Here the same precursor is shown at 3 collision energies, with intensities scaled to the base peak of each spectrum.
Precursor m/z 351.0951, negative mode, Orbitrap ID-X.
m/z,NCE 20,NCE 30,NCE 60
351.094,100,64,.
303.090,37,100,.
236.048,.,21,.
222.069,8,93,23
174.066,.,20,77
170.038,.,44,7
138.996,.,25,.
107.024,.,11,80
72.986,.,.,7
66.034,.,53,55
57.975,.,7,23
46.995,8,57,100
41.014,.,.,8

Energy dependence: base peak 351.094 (C15H19N4O2S2-) at low CE -> 46.995 (CH3S-) at high CE.
adduct	[M-H]-
fragments	303.090 C14H15N4O2S-; 222.069 C10H12N3OS-; 170.038 C6H8N3OS-; 138.996 C5H3N2OS-; 46.995 CH3S-
formula	C15H20N4O2S2
smiles	CSCCC(C(=O)Nc1nnc(C2CCCO2)s1)n1cccc1
